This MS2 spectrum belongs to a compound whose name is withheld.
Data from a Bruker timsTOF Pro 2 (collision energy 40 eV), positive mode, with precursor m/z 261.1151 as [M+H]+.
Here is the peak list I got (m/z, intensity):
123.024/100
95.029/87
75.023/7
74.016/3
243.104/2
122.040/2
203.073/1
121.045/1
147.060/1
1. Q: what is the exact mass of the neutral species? 260.1073
2. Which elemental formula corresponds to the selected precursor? C13H14FN4O+
3. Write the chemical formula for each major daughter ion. 123.024 C7H4FO+, 95.029 C6H4F+, 75.023 C6H3+
4. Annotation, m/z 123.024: C7H4FO+
5. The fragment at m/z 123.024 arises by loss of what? C6H10N4
6. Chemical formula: C13H13FN4O
7. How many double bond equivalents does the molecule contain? 9
8. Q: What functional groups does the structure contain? amide, benzene ring, aryl fluoride
9. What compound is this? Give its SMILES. Cc1nnc(NC(=O)c2cccc(F)c2)n1C1CC1
